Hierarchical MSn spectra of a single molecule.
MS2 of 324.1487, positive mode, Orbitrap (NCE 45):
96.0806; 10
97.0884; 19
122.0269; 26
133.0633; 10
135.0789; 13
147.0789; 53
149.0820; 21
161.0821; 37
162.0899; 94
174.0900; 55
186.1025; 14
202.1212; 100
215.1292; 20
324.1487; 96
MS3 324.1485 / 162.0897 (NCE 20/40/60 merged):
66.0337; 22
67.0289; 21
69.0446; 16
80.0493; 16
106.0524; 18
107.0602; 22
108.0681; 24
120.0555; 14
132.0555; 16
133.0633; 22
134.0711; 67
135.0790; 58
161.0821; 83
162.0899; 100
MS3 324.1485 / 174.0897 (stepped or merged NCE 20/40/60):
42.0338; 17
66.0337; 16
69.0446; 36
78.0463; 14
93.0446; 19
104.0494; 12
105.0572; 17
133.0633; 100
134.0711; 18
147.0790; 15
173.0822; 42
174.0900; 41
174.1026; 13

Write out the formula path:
C14H22N5O2S+, minus C6H12NO2S gives C8H10N4+
C14H22N5O2S+, minus C5H12NO2S gives C9H10N4+
Question: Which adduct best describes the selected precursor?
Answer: [M+H]+
Question: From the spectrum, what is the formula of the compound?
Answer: C14H21N5O2S
Question: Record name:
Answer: N-methyl-N-(1-{5-methylpyrazolo[1,5-a]pyrimidin-7-yl}piperidin-3-yl)methanesulfonamide
Question: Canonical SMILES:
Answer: Cc1cc(N2CCCC(N(C)S(C)(=O)=O)C2)n2nccc2n1
